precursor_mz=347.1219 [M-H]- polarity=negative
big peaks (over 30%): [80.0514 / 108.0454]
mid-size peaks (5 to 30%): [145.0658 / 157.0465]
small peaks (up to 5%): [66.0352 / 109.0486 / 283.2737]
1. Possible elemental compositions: C18H18F2N2O3 (+1.8 ppm), C13H22ClFN6S (-2.1 ppm), C15H22F2N2O3S (-7.9 ppm), C8H22ClFN8O2S (+9.4 ppm), C17H26ClFO2S (-9.9 ppm); 85 CHNOPSFCl formulas within 10 ppm
2. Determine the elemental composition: C18H18F2N2O3
3. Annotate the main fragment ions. 157.0465 C8H7F2O-; 145.0658 C10H9O-; 108.0454 C6H6NO-; 66.0352 C4H4N-
4. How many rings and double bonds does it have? 10
5. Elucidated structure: Cn1ccc(C(=O)NC2CCCc3cc(OC(F)F)ccc32)cc1=O
6. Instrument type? Bruker timsTOF Pro 2
7. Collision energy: 60 eV
8. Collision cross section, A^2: 187.3
